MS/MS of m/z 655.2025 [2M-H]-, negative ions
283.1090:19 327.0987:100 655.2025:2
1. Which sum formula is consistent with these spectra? C17H16N2O5
2. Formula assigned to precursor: C34H31N4O10-
3. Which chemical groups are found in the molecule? carboxylic acid, amide, lactam, benzene ring, furan
4. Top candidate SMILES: CC1CC(NC(=O)c2ccc(C(=O)O)o2)C(=O)N1c1ccccc1
5. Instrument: Bruker timsTOF Pro 2
6. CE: 20 eV
7. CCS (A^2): 258.7
